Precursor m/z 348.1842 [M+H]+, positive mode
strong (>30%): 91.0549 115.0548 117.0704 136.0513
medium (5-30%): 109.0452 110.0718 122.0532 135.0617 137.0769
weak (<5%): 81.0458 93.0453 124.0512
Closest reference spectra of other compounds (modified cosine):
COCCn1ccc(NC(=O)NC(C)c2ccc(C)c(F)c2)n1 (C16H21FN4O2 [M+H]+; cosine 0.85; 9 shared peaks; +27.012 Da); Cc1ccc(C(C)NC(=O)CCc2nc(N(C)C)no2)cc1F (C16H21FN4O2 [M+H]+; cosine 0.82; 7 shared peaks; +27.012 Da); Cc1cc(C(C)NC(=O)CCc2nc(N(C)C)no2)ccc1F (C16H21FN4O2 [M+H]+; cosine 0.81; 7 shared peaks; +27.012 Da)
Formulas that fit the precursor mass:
C17H22FN5O2 (+3.4 ppm), C17H30FNOS2 (+4.7 ppm), C9H26FN7O4S (+5.2 ppm), C14H26FN5O2S (-6.3 ppm), C20H29NS2 (+8.0 ppm); 37 CHNOPSFCl formulas within 10 ppm
Chemical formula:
C17H22FN5O2
What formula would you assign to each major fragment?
137.0769 C9H10F+, 117.0704 C9H9+, 110.0718 C5H8N3+
Groups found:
amide; urea; benzene ring; pyrazole; aryl fluoride
Annotation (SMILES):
CNC(=O)Cn1nc(NC(=O)NC(C)c2ccc(C)c(F)c2)cc1C
Instrument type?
Bruker timsTOF Pro 2
Which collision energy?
60 eV
Collision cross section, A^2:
187.9
